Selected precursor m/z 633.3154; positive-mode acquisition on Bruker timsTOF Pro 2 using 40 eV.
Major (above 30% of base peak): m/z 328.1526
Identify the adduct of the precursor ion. [2M+Na]+. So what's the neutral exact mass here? 305.1627. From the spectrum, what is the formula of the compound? C17H23NO4.
